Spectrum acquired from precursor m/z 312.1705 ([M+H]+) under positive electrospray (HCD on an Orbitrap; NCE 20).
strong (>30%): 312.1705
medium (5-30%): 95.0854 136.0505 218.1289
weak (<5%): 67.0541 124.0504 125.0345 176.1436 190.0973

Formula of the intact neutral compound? C18H21N3O2. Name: 2-[4-(2-PHENOXYETHYL)PIPERIDINE-1-CARBONYL]PYRAZINE. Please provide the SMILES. O=C(c1cnccn1)N1CCC(CCOc2ccccc2)CC1.
